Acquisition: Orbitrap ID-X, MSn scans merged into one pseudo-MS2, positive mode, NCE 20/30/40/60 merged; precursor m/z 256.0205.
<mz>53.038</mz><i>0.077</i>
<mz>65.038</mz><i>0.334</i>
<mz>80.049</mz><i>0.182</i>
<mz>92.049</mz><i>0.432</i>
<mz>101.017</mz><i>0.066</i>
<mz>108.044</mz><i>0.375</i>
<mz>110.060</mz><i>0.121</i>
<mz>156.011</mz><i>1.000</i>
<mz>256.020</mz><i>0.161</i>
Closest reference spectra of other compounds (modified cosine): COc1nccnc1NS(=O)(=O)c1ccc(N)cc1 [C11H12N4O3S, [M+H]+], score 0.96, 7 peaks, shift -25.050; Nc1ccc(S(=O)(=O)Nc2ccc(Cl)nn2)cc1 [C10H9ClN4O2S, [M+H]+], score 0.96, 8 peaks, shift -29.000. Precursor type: [M+H]+. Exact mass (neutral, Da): 255.0136. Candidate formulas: C7H11FNO4PS (+0.7 ppm), C6H5ClF3N5O (-1.0 ppm), C9H9N3O2S2 (-1.5 ppm), C9H4ClF2N5 (+3.5 ppm), C8H9Cl2F2N3 (-3.7 ppm); 15 CHNOPSFCl formulas within 5 ppm. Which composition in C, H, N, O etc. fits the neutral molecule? C9H9N3O2S2. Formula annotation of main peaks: 156.011 C6H6NO2S+; 101.017 C3H5N2S+; 92.049 C6H6N+. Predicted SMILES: Nc1ccc(S(=O)(=O)Nc2nccs2)cc1. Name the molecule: sulfathiazole.
